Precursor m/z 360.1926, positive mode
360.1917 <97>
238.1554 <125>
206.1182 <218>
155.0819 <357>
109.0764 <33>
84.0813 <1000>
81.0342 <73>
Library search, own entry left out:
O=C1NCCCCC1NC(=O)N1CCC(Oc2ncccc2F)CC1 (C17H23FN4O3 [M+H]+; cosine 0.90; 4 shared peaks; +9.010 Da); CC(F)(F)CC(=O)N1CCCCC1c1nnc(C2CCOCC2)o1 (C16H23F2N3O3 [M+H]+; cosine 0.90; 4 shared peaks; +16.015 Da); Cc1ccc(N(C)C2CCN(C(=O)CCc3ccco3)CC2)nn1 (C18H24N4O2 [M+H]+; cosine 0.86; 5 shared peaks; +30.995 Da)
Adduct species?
[M+H]+
Candidate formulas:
C19H25N3O4 (+2.3 ppm), C19H25F4NO (-5.3 ppm), C10H24F3N9S (+7.2 ppm); 49 CHNOPSFCl formulas within 10 ppm
Which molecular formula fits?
C19H25N3O4
Total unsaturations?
9
Structure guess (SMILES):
C1CCCN(C(=O)CCc2ccco2)C1c1nnc(C2CCOCC2)o1
Exam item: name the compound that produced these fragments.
3-(furan-2-yl)-1-{2-[5-(oxan-4-yl)-1,3,4-oxadiazol-2-yl]piperidin-1-yl}propan-1-one
Which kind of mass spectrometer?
Bruker timsTOF Pro 2
Which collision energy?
20/40/60 eV combined
Collision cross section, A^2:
274.5
